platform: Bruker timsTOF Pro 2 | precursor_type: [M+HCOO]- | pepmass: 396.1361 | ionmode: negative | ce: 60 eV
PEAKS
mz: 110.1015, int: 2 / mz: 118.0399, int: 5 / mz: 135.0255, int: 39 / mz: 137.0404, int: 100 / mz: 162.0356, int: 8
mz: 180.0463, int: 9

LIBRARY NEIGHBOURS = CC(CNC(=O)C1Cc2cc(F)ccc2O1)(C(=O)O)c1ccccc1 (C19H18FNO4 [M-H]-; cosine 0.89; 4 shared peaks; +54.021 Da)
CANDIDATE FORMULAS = C20H18FN3O2 (-1.2 ppm), C10H24F3N5OS2 (+1.3 ppm), C9H21ClF3N7O2 (-5.2 ppm), C10H25ClF2N5O2P (-6.7 ppm), C12H22F5N3OS (-7.1 ppm); 62 CHNOPSFCl formulas within 10 ppm
FORMULA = C20H18FN3O2
SMILES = O=C(NCc1cnn(Cc2ccccc2)c1)C1Cc2cc(F)ccc2O1
